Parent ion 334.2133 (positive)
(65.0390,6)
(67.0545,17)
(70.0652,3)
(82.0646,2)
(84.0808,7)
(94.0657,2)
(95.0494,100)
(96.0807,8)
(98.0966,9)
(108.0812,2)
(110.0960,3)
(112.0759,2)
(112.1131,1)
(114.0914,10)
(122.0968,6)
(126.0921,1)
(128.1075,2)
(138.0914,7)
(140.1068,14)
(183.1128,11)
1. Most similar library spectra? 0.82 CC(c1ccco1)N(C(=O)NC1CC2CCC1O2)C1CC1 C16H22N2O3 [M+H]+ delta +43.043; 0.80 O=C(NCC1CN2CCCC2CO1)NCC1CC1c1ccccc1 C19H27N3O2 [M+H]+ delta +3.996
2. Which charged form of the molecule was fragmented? [M+H]+
3. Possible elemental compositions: C15H28FN3O4 (-1.1 ppm), C18H27N3O3 (+2.3 ppm), C11H24FN9O2 (+7.0 ppm), C13H25F2N7O (-8.5 ppm), C23H27NO (-9.7 ppm); 18 CHNOPSFCl formulas within 10 ppm
4. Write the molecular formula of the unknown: C18H27N3O3
5. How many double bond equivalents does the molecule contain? 7
6. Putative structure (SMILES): CC(c1ccco1)N(C(=O)NCC1CN2CCCC2CO1)C1CC1
7. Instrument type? Bruker timsTOF Pro 2
8. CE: 60 eV
9. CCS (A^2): 181.2
